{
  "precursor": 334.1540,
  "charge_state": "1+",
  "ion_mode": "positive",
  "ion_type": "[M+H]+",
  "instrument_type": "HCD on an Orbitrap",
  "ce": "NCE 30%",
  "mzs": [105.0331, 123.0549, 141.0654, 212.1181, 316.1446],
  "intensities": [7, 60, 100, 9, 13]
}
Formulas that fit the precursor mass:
C15H20ClN7 (-0.4 ppm), C13H16FN9O (+1.6 ppm), C20H19N3O2 (-3.0 ppm), C13H24N3O5P (+4.1 ppm), C18H18F3N3 (+4.3 ppm); 23 CHNOPSFCl formulas within 5 ppm
Elemental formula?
C20H19N3O2
MS2 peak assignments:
316.1446 C20H18N3O+; 212.1181 C13H14N3+; 123.0549 C6H7N2O+
Elucidated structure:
Cc1ccc(NC(=O)c2cc(C)n(C)n2)c(C(=O)c2ccccc2)c1
